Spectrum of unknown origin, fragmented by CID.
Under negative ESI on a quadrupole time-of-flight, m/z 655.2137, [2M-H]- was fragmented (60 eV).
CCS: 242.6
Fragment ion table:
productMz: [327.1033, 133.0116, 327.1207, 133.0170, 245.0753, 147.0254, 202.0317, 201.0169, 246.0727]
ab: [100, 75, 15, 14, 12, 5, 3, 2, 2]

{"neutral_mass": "328.1106", "fragments": "327.1033 C15H15N6OS-; 245.0753 C13H13N2OS-; 133.0116 C8H5S-", "formula": "C15H16N6OS", "smiles": "O=C(c1cc2ccccc2s1)N1CCN(Cc2nnn[nH]2)CC1"}
